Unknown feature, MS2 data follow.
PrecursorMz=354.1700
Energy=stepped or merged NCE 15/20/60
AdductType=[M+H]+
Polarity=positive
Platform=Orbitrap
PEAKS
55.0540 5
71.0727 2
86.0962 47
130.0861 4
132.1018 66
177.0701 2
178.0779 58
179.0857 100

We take [M+H]+, so the intact neutral weighs 354.1700 - 1.0073 = 353.1627 Da.
For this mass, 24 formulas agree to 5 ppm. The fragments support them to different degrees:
C21H23NO4 0.0 ppm, 100%
C12H25FN5O4P -0.3 ppm, 79%
C11H21F2N7O4 +1.2 ppm, 79%
C13H27N3O6S +1.9 ppm, 100%
C22H19N5 -3.7 ppm, 75%
Fragment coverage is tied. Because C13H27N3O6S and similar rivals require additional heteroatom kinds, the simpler C21H23NO4 is chosen (0.0 ppm; RDBE 11).
Top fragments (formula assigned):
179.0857 C14H11+, loss of C7H13NO4
178.0779 C14H10+, loss of C7H14NO4
132.1018 C6H14NO2+, loss of C15H10O2
130.0861 C6H12NO2+, loss of C15H12O2
86.0962 C5H12N+, loss of C16H12O4
55.0540 C4H7+, loss of C17H17NO4
Suggested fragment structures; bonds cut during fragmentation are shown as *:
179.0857 *CC1c2ccccc2-c2ccccc21
178.0779 *CC1c2ccccc2-c2ccccc21
132.1018 *N(C)C(C(=O)O)C(C)C
130.0861 *N(C)C(C(=O)O)C(C)C
Into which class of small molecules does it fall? Fluorenes
The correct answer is Fmoc-N-Me-Val-OH, C21H23NO4, SMILES C(=O)(O)C(C(C)C)N(C)C(=O)OCC1c2ccccc2-c2ccccc21.
